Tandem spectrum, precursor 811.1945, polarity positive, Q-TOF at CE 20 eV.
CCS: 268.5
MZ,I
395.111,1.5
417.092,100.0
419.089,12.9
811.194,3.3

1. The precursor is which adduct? [2M+Na]+
2. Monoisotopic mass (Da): 394.1021
3. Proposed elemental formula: C18H22N2O4S2
